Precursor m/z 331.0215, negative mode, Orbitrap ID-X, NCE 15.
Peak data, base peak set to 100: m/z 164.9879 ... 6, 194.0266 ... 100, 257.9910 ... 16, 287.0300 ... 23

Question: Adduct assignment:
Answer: [M-H]-
Question: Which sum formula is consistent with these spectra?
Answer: C15H12N2O3S2
Question: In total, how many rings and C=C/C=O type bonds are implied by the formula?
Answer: 11
Question: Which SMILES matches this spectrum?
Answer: C(C)Oc1ccc2nc(Sc3ncccc3C(=O)O)sc2c1
